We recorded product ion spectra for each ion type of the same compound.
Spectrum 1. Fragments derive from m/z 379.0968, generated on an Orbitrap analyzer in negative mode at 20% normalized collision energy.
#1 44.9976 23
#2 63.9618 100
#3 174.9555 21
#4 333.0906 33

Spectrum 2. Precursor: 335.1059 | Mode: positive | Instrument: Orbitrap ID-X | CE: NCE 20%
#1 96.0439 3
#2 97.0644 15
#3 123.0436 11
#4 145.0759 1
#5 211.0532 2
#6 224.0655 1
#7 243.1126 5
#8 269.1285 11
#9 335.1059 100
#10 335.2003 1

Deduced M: 334.0986 from 379.0968 as [M+HCOO]-; 334.0986 from 335.1059 as [M+H]+.
1. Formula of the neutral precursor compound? C16H18N2O4S
2. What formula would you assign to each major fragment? from the [M+HCOO]- precursor, 333.0906 C16H17N2O4S-, 63.9618 O2S-
3. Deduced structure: Cc1cc(C(=O)Nc2ccc(N3CCCS3(=O)=O)cc2)c(C)o1
